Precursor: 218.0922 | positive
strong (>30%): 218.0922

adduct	[M+H]+
formula	C11H11N3O2
instrument	Orbitrap ID-X
collision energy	20% (normalized)
